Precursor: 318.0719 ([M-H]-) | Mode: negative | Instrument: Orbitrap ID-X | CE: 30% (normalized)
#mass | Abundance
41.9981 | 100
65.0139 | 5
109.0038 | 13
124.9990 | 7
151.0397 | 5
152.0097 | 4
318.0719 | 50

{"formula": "C14H13N3O6", "precursor_ion": "C14H12N3O6-", "fragments": "152.0097 C5H2N3O3-, 124.9990 C4HN2O3-, 109.0038 C4HN2O2-, 65.0139 C3HN2-, 41.9981 CNO-", "rdbe": "10", "name": "S.pombe lumazine synthase-IN-1", "smiles": "COc1ccc(C=Cc2[nH]c(=O)[nH]c(=O)c2[N+](=O)[O-])cc1OC"}
